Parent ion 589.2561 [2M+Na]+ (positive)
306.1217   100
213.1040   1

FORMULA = C16H17N3O2
FRAGMENTS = 306.1217 C16H17N3NaO2+
GROUPS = amide, methoxy, benzene ring, indole
SMILES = COCCn1ccc2cc(NC(=O)c3ccc[nH]3)ccc21
NAME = N-[1-(2-methoxyethyl)-1H-indol-5-yl]-1H-pyrrole-2-carboxamide
INSTRUMENT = Bruker timsTOF Pro 2
COLLISION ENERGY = 20/40/60 eV combined
CCS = 232.2
